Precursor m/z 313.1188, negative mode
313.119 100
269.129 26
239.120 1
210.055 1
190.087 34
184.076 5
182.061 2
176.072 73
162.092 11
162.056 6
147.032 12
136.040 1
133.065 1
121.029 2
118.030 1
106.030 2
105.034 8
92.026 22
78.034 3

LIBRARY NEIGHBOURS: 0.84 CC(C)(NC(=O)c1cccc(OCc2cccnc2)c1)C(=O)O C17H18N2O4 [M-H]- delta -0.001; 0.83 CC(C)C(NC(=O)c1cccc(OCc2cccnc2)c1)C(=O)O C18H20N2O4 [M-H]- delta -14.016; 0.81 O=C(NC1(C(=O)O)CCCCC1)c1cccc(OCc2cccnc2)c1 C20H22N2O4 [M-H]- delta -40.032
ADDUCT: [M-H]-
CANDIDATE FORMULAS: C17H18N2O4 (-1.8 ppm), C11H27N2O2PS2 (+2.9 ppm), C13H25F2O2PS (-6.4 ppm); 49 CHNOPSFCl formulas within 10 ppm
FORMULA: C17H18N2O4
PRECURSOR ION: C17H17N2O4-
FRAGMENTS: 269.129 C16H17N2O2-; 190.087 C11H12NO2-; 176.072 C10H10NO2-
SMILES: C(C)C(NC(=O)c1cccc(OCc2cccnc2)c1)C(=O)O
NAME: 2-({3-[(pyridin-3-yl)methoxy]phenyl}formamido)butanoic acid
INSTRUMENT: Bruker timsTOF Pro 2
COLLISION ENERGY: stepped 20/40/60 eV
CCS: 185.3
